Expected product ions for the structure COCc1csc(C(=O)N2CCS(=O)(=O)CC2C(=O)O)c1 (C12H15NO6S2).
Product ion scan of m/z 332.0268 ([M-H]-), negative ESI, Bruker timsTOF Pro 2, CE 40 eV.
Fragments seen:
mz,intensity,formula
94.9960,238,C5H3S-
97.0117,38,C5H5S-
127.0223,999,C6H7OS-
196.0442,116,C9H10NO2S-
Collision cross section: 171.7
